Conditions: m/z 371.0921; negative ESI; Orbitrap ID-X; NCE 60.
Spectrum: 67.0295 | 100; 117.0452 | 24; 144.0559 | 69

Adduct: [M+HCOO]-
Formula: C17H15ClN4O
Rdbe: 12
Smiles: CC(NC(=O)c1ccc(-n2cccn2)nc1)c1ccc(Cl)cc1
